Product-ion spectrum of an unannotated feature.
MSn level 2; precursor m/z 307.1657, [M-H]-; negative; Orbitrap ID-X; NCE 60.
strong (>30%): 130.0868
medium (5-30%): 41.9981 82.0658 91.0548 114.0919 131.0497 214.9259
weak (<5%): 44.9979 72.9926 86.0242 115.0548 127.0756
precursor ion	C16H23N2O4-
diagnostic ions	41.9981 = cyanate
formula	C16H24N2O4
rdbe	6
class	Hybrid peptides
smiles	CC(C)CC(NC(=O)C(O)C(N)Cc1ccccc1)C(=O)O
name	Bestatin
